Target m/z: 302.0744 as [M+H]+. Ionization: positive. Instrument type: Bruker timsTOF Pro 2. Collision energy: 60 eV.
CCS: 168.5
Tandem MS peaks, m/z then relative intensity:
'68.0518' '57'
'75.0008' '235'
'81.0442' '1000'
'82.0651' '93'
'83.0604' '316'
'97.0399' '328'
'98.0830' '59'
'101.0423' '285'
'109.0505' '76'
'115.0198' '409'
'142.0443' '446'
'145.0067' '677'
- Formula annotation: C10H15N5O2S2
- Any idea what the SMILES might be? Cn1cc(S(=O)(=O)Nc2nnc(C(C)(C)C)s2)cn1
- Name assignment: N-(5-tert-butyl-1,3,4-thiadiazol-2-yl)-1-methyl-1H-pyrazole-4-sulfonamide
